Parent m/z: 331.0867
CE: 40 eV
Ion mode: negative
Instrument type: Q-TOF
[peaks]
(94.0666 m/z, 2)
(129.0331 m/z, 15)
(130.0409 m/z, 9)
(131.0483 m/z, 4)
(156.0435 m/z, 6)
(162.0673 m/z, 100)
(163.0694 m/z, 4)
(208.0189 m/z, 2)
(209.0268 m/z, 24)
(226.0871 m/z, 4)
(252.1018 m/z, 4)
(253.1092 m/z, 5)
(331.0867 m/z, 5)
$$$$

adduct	[M-H]-
formula	C15H16N4O3S
fragments	253.1092 C14H13N4O-; 252.1018 C14H12N4O-; 162.0673 C8H8N3O-; 130.0409 C7H4N3-
rdbe	10
smiles	CS(=O)(=O)Nc1cccc(-c2noc(C3(C#N)CCCC3)n2)c1
